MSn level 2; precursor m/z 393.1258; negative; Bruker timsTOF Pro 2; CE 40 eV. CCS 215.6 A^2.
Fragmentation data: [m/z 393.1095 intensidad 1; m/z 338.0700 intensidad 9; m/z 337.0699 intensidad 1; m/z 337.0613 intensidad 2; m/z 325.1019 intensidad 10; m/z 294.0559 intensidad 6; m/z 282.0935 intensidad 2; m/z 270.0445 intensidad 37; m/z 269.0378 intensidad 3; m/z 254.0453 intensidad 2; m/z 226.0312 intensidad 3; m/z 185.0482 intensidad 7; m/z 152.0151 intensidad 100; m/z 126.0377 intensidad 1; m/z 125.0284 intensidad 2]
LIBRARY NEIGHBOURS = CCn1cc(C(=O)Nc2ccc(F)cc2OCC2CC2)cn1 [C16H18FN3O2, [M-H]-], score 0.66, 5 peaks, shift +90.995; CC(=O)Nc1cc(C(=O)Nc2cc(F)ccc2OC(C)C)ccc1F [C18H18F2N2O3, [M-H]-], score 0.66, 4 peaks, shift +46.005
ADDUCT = [M-H]-
NEUTRAL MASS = 394.1329
FORMULA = C22H19FN2O4
GROUPS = amide, benzene ring, furan, aryl fluoride
SMILES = O=C(Nc1cc(F)ccc1OCC1CC1)c1cccc(NC(=O)c2ccco2)c1
